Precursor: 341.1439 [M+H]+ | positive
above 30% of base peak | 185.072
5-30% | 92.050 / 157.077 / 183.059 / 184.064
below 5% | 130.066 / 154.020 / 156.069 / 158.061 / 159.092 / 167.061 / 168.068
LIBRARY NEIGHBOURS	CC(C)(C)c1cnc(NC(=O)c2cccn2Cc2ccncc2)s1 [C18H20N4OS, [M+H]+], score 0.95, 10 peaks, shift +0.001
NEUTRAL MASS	340.1358
FORMULA	C18H20N4OS
SMILES	CCC(C)c1csc(NC(=O)c2cccn2Cc2ccncc2)n1
NAME	N-[4-(butan-2-yl)-1,3-thiazol-2-yl]-1-[(pyridin-4-yl)methyl]-1H-pyrrole-2-carboxamide
INSTRUMENT	Bruker timsTOF Pro 2
COLLISION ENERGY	40 eV
CCS	183.6
